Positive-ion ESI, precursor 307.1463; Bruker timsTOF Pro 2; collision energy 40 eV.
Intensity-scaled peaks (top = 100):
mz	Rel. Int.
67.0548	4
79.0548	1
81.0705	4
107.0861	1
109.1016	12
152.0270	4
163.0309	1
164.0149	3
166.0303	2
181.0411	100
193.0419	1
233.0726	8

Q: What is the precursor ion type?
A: [M+H]+
Q: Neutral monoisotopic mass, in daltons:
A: 306.1380
Q: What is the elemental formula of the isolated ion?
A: C16H20FN2O3+
Q: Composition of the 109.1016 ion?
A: C8H13+
Q: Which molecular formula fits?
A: C16H19FN2O3
Q: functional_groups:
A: phenol, benzene ring, aryl fluoride
Q: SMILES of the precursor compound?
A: O=c1c2c(F)ccc(O)c2cnn1C1CC(C)(C)OC1(C)C
Q: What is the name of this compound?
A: 8-fluoro-5-hydroxy-2-(2,2,5,5-tetramethyloxolan-3-yl)-1,2-dihydrophthalazin-1-one
